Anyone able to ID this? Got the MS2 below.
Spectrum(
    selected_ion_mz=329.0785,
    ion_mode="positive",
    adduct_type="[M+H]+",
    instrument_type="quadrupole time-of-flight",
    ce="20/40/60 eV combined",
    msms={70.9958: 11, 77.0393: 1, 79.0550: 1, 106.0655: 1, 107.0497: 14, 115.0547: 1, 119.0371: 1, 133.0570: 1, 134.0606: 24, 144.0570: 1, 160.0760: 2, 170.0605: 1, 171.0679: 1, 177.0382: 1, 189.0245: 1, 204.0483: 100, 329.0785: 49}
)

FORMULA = C17H16N2OS2
SMILES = COc1ccccc1-c1nc(CSc2ccc(C)cn2)cs1
